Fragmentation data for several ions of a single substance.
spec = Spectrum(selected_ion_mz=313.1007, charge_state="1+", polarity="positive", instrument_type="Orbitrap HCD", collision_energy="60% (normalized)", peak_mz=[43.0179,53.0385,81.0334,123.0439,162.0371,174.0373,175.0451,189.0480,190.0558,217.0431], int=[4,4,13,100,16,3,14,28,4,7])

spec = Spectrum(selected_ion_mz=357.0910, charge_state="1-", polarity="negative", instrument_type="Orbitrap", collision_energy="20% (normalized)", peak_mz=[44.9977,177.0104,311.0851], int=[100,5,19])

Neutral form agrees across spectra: 312.0934 from 313.1007 as [M+H]+, 312.0928 from 357.0910 as [M+HCOO]-.
- Elemental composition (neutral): C17H16N2O2S
- What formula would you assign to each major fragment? from the [M+H]+ precursor, 189.0480 C10H9N2S+, 175.0451 C10H9NS+, 162.0371 C9H8NS+, 123.0439 C7H7O2+, 81.0334 C5H5O+
- What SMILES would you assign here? Cc1cc(C(=O)NCc2ccnc(-c3ccsc3)c2)c(C)o1
